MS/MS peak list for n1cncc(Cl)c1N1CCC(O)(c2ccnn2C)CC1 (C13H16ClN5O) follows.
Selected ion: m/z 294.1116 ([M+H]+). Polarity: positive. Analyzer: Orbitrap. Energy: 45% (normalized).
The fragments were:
#1 mz:142.0163 | y:100
#2 mz:203.0510 | y:63
#3 mz:135.0914 | y:60
#4 mz:131.0003 | y:19
#5 mz:159.0786 | y:13
#6 mz:83.0600 | y:7
#7 mz:147.0911 | y:5
#8 mz:91.0538 | y:4
#9 mz:137.0707 | y:4
#10 mz:154.0054 | y:3
